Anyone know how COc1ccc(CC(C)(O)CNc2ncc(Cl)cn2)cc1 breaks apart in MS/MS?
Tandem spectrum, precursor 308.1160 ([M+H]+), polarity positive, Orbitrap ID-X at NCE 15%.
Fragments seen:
| mz | norm. int. |
| --- | --- |
| 121.064 | 61 |
| 142.016 | 38 |
| 161.096 | 3 |
| 182.048 | 5 |
| 290.105 | 100 |
| 308.115 | 5 |
